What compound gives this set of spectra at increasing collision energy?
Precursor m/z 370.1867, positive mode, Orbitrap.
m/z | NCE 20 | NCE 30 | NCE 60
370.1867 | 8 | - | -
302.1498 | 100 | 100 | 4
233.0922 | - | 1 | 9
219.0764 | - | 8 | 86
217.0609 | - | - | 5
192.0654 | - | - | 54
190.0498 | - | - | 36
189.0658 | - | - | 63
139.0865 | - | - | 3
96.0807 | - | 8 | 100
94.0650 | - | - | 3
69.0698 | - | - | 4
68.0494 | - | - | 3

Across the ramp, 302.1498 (C16H20N3O3+) is the base peak at the low end and 96.0807 (C6H10N+) at the high end.
Q: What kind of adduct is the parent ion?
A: [M+H]+
Q: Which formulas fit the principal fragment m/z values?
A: 302.1498 C16H20N3O3+, 219.0764 C11H11N2O3+, 190.0498 C10H8NO3+, 189.0658 C10H9N2O2+, 96.0807 C6H10N+
Q: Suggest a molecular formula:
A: C19H23N5O3
Q: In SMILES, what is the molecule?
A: c1cncn1C1CCCN(Cc2nc3cc(OC)c(OC)cc3c(=O)[nH]2)C1
